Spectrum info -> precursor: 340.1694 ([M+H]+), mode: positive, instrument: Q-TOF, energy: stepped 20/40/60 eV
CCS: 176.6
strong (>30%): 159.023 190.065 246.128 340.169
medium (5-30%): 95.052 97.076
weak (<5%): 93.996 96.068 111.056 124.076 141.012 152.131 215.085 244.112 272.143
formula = C16H25N3O3S
smiles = o1cccc1C(C)N(C)S(=O)(=O)c1c(C)nn(CC(C)C)c1C
